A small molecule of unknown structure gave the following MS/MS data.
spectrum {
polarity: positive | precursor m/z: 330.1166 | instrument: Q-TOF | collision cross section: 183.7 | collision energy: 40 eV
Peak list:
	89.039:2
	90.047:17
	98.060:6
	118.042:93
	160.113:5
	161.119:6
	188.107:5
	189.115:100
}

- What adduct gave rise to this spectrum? [M+H]+
- Best-fit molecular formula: C18H19NO3S
- Enter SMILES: O=C(c1ccc(CS(=O)(=O)c2ccccc2)cc1)N1CCCC1
